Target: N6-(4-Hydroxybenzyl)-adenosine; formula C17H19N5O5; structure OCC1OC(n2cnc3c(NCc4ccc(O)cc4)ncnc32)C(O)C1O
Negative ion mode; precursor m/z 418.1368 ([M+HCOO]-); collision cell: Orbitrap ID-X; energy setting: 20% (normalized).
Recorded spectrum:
"m/e","Int.","Ion"
"44.9980","3",""
"240.0885","3","C12H10N5O-"
"266.0884","100","C10H12N5O4-"
"372.1297","5","C17H18N5O5-"
